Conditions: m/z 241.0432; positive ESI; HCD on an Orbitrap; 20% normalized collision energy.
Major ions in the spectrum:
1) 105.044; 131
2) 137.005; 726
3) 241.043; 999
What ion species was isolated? [M+H]+. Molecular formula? C13H8N2OS. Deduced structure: O=c1nc(-c2ccccn2)sc2ccccc12.
